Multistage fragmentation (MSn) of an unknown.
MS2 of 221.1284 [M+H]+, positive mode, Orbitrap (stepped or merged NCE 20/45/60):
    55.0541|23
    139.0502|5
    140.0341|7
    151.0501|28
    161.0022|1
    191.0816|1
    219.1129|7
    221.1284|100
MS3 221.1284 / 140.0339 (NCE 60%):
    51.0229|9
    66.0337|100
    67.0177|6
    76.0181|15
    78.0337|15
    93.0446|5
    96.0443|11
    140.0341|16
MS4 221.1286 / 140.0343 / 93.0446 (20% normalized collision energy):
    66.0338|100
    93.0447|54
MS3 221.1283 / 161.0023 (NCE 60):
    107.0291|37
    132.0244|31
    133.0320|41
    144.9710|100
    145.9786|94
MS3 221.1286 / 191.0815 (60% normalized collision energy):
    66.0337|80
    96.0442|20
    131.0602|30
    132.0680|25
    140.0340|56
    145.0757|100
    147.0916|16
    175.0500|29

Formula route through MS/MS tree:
C12H17N2O2+, minus C2H6 gives C10H11N2O2+
Question: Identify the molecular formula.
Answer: C12H16N2O2
Question: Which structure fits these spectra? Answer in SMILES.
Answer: CC1CCCN(c2cc(C(=O)O)ccn2)C1
